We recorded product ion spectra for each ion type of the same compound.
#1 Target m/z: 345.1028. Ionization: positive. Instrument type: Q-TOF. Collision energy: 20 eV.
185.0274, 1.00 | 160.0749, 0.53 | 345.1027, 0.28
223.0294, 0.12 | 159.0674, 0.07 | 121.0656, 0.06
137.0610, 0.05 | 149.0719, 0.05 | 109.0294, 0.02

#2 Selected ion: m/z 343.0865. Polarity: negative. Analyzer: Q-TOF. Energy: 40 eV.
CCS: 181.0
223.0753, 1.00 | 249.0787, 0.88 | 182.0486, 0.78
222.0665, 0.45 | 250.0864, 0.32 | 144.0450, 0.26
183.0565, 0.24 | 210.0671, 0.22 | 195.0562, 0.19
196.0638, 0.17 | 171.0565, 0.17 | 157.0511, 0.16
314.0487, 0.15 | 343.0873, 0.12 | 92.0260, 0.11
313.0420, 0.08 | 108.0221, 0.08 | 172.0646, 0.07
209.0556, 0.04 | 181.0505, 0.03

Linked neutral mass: 344.0955 from 345.1028 as [M+H]+; 344.0938 from 343.0865 as [M-H]-
{"formula": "C16H16N4O3S", "fragments": "from the [M+H]+ precursor, 185.0274 C8H9O3S+, 159.0674 C8H7N4+, 121.0656 C8H9O+", "smiles": "CCOc1ccc(S(=O)(=O)Nc2cccnc2-n2cccn2)cc1"}
